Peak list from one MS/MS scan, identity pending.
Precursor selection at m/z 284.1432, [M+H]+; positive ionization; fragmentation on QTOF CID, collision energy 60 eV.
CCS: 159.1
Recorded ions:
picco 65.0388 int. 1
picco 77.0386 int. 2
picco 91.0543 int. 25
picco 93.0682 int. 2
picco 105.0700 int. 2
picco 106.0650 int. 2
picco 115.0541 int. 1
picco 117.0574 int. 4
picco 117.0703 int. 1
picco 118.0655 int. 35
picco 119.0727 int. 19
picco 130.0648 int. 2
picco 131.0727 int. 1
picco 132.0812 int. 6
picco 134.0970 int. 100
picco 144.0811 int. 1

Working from [M+H]+: M = 284.1432 - 1.0073 = 283.1359 Da.
Got 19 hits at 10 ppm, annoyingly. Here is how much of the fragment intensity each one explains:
C21H17N -0.6 ppm, 99%
C11H15F2N7 +0.8 ppm, 99%
C13H21N3O2S +1.7 ppm, 99%
C18H18FNO -4.7 ppm, 99%
C13H21N3O2S and C21H17N explain the fragments about equally well. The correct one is C13H21N3O2S (+1.7 ppm, RDBE 5).
So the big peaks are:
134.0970 C9H12N+, loss of C4H10N2O2S
132.0812 C9H10N+, loss of C4H12N2O2S
119.0727 C8H9N+, loss of C5H13N2O2S
118.0655 C8H8N+, loss of C5H14N2O2S
117.0574 C8H7N+, loss of C5H15N2O2S
91.0543 C7H7+, loss of C6H15N3O2S
These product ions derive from CN(C)S(=O)(=O)N1CCN(c2ccccc2C)CC1, molecular formula C13H21N3O2S.
Exact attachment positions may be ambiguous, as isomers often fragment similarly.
